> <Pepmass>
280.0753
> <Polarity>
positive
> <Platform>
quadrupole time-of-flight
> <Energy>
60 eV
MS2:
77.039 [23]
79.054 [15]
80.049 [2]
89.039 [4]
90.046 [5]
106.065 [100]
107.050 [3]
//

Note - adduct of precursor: [M+H]+. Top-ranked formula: C12H13N3O3S. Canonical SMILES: O=S(C)(=O)c1nccn1Cc1ccc(C(N)=O)cc1.
